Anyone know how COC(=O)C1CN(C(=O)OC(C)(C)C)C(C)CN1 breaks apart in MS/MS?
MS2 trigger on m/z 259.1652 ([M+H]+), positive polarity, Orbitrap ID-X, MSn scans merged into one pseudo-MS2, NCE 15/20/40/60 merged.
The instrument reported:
30-100% at m/z 56.0494 [C3H6N+] 99.0915 [C5H11N2+] 159.1127 [C7H15N2O2+].
5-30% at m/z 42.0338 [C2H4N+] 44.0494 [C2H6N+] 57.0697 [C4H9+] 58.0650 [C3H8N+] 70.0650 [C4H8N+] 97.0759 [C5H9N2+] 203.1026 [C8H15N2O4+].
0-5% at m/z 82.0649 [C5H8N+] 130.0862 [C6H12NO2+] 157.0971 [C7H13N2O2+].
